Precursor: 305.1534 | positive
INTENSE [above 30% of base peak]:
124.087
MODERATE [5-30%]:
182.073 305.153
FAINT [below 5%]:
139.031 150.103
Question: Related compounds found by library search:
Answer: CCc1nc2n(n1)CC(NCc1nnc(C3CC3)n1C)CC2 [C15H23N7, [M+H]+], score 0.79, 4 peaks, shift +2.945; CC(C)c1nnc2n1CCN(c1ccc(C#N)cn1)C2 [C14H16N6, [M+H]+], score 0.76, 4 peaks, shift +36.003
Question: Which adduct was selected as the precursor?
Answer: [M+H]+
Question: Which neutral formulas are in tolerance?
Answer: C21H20O2 (-0.7 ppm), C16H21ClN4 (+2.1 ppm), C18H21FO3 (-4.4 ppm), C14H25O5P (+7.1 ppm), C17H16N6 (+8.2 ppm); 29 CHNOPSFCl formulas within 10 ppm
Question: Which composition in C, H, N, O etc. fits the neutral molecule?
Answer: C16H21ClN4
Question: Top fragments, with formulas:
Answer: 182.073 C10H13ClN+, 139.031 C8H8Cl+, 124.087 C6H10N3+
Question: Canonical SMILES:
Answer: Cc1ccc(CNC(C)c2nnc3n2CCCC3)cc1Cl
Question: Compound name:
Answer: [(3-chloro-4-methylphenyl)methyl](1-{5H,6H,7H,8H-[1,2,4]triazolo[4,3-a]pyridin-3-yl}ethyl)amine
Question: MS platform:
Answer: Bruker timsTOF Pro 2
Question: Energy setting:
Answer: 20 eV
Question: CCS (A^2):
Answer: 163.2
